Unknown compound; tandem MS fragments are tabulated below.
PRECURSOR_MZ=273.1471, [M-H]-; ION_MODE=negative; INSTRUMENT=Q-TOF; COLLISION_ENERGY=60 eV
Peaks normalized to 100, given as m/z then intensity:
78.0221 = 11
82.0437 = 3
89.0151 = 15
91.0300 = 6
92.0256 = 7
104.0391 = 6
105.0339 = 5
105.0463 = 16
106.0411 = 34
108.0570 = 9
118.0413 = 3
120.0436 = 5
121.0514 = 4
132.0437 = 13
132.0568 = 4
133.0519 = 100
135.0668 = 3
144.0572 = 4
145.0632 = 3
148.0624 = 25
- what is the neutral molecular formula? C13H18N6O
- Deduced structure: CCC(=O)N1CCC(Nc2ccc3nnc(C)n3n2)C1
